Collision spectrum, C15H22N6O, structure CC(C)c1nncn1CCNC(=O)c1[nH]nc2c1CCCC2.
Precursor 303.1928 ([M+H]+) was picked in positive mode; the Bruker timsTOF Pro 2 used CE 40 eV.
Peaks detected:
106.0405	3	C5H4N3+
148.0875	100	C8H10N3+
149.0715	56	C8H9N2O+
192.1137	89	C10H14N3O+
CCS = 173.1
